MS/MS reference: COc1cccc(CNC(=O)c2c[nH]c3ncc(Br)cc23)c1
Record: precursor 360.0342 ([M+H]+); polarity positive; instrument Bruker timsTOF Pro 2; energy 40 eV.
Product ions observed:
abundant: 118.0529 [C7H6N2+] 121.0651 [C8H9O+] 136.0760 [C8H10NO+] 196.9711 [C7H6BrN2+] 222.9504 [C8H4BrN2O+] 224.9660 [C8H6BrN2O+] | less abundant: 77.0392 [C6H5+] 91.0548 [C7H7+] 109.0650 [C7H9O+] 123.0678 [C7H9NO+] 145.0398 [C8H5N2O+] 146.0476 [C8H6N2O+] 195.9636 [C7H5BrN2+] 360.0347 [C16H15BrN3O2+] | low abundance: 106.0654 [C7H8N+]
Collision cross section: 187.3
